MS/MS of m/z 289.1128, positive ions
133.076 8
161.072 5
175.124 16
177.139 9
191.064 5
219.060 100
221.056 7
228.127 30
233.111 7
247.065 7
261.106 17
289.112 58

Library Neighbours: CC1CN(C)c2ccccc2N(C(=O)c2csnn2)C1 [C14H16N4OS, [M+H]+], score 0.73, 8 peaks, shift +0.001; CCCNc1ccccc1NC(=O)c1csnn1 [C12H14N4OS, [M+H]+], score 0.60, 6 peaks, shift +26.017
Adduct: [M+H]+
Neutral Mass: 288.1045
Formula: C14H16N4OS
Smiles: CC1CCN(C)c2ccccc2N1C(=O)c1csnn1
Name: 2,5-dimethyl-1-(1,2,3-thiadiazole-4-carbonyl)-2,3,4,5-tetrahydro-1H-1,5-benzodiazepine
Instrument: Bruker timsTOF Pro 2
Collision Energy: 20 eV
Ccs: 158.1
